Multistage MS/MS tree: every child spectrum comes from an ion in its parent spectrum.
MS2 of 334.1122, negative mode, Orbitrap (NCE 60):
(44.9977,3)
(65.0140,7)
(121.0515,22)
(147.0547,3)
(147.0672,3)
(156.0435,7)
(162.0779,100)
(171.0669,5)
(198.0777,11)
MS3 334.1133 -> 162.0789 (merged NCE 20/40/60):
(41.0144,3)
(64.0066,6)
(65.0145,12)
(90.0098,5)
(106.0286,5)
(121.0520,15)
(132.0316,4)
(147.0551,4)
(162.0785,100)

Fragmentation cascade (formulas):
C12H15F3N5O3- -(C5H7F3O3)-> C7H8N5-
- How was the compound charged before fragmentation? [M+HCOO]-
- what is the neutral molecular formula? C11H14F3N5O
- Top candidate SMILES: FC(F)(F)CC(CO)Nc1nc(C)nc2c1cnn2C
